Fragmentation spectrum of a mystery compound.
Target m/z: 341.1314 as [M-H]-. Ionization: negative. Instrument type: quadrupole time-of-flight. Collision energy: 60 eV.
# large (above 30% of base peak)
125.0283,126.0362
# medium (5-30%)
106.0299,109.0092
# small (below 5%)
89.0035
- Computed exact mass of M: 342.1380
- What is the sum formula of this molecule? C19H19FN2O3
- DBE: 11
- What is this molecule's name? 3-(1-acetyl-2,3-dihydro-1H-indol-3-yl)-N-(5-fluoro-2-hydroxyphenyl)propanamide
- Proposed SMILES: CC(=O)N1CC(CCC(=O)Nc2cc(F)ccc2O)c2ccccc21
